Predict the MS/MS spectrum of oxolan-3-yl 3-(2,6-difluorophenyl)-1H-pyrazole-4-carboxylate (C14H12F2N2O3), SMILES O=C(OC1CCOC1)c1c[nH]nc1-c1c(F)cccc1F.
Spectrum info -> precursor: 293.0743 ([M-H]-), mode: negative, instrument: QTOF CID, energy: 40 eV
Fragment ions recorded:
n,mass/charge,Intensity [%],Annotation
1,179.043,100,C9H5F2N2-
2,203.027,31,
3,150.029,12,
4,223.033,11,C10H5F2N2O2-
5,151.036,11,
6,65.999,7,
7,177.015,4,
8,293.075,4,C14H11F2N2O3-
9,202.018,3,C10H3FN2O2-
10,130.022,2,
Ion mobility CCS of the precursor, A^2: 162.3
